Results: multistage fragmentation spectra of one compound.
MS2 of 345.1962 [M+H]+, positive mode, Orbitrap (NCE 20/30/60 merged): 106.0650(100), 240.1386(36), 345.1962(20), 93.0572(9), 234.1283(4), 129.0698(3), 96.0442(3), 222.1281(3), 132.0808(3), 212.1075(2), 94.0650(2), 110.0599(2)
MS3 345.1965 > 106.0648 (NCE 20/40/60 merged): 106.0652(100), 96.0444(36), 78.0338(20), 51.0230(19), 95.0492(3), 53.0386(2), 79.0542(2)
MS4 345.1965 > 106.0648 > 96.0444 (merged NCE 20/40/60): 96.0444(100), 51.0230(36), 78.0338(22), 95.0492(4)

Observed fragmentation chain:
C23H25N2O+ -(C16H17NO)-> C7H8N+
1. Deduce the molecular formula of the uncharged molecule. C23H24N2O
2. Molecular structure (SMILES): CC(CCc1ccccn1)(CCc1ccccn1)C(=O)c1ccccc1
